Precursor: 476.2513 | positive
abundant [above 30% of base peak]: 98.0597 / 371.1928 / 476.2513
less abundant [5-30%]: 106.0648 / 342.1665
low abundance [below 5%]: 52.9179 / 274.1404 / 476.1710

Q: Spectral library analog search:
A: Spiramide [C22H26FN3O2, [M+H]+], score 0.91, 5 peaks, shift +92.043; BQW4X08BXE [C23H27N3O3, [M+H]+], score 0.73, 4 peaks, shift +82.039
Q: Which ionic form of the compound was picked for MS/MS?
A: [M+H]+
Q: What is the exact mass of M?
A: 475.2435
Q: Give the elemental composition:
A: C29H31F2N3O
Q: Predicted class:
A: Benzenoids > Benzene and substituted derivatives > Diphenylmethanes
Q: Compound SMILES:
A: O=C1NCN(c2ccccc2)C12CCN(CCCC(c1ccc(F)cc1)c1ccc(F)cc1)CC2
Q: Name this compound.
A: Fluspirilene
Q: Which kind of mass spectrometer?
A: Orbitrap ID-X
Q: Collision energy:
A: 20% (normalized)
